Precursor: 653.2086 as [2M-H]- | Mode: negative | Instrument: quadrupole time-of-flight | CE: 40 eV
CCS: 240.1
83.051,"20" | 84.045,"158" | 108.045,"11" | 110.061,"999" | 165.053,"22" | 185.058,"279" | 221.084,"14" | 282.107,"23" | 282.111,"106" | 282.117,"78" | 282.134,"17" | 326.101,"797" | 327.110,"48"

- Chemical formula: C16H16F3NO3
- Formula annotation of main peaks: 326.101 C16H15F3NO3-, 282.111 C15H15F3NO-, 110.061 C6H8NO-, 84.045 C4H6NO-
- Any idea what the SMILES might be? O=C(O)C1(C(=O)N2CCC(c3cccc(C(F)(F)F)c3)C2)CC1
